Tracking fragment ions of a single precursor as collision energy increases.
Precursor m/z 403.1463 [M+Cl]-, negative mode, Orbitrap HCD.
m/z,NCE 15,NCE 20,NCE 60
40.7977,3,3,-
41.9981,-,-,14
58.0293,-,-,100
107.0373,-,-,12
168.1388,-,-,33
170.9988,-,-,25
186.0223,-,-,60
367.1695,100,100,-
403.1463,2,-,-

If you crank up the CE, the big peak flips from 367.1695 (C18H27N2O4S-) to 58.0293 (C2H4NO-).
Label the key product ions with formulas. 367.1695 C18H27N2O4S-; 186.0223 C7H8NO3S-; 168.1388 C10H18NO-; 58.0293 C2H4NO-; 41.9981 CNO-
Which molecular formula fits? C18H28N2O4S
2D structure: O(C)c1ccc(S(=O)(=O)NCCC(=O)NC2CCCCCCC2)cc1
